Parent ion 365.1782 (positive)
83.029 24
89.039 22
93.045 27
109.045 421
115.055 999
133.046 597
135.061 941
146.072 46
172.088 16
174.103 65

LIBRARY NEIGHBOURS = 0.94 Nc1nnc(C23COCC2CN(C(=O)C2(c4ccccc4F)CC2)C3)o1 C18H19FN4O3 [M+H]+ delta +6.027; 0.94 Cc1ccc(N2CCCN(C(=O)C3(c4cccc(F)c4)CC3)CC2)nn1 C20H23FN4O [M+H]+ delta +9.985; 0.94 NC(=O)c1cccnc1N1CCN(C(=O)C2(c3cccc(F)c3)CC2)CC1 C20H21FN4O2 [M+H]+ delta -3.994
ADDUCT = [M+H]+
CANDIDATE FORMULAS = C11H22F2N10S (-2.3 ppm), C21H21FN4O (+2.7 ppm), C17H26F2O6 (+3.2 ppm); 65 CHNOPSFCl formulas within 10 ppm
FORMULA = C21H21FN4O
FRAGMENTS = 135.061 C9H8F+, 133.046 C9H6F+, 115.055 C9H7+
RDBE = 13
SMILES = O=C(N1CCCC(c2nnc3ccccn23)C1)C1(c2cccc(F)c2)CC1
INSTRUMENT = Bruker timsTOF Pro 2
COLLISION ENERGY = 60 eV
CCS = 176.0
